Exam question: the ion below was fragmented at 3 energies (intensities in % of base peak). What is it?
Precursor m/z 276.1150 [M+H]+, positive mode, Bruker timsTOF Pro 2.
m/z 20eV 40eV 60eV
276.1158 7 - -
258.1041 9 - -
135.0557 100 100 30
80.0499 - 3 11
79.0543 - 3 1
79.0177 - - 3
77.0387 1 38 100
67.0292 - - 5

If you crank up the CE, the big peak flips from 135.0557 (C7H7N2O+) to 77.0387 (C6H5+).
fragments	135.0557 C7H7N2O+, 77.0387 C6H5+
formula	C14H14FN3O2
smiles	COc1cc(F)ccc1NC(=O)c1cc(C2CC2)[nH]n1
